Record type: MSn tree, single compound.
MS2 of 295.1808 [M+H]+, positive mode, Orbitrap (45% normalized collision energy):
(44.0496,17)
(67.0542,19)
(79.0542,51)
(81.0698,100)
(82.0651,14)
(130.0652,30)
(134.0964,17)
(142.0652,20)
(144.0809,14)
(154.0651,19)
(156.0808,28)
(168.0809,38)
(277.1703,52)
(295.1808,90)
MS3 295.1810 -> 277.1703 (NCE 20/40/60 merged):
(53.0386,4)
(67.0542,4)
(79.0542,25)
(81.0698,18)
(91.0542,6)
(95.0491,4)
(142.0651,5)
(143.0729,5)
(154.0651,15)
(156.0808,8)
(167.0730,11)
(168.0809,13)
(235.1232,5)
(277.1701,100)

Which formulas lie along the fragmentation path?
C19H23N2O+ -(H2O)-> C19H21N2+
Deduce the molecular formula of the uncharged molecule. C19H22N2O. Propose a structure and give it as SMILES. C(=C)C1CN2CCC1CC2C(O)c1ccnc2ccccc12.
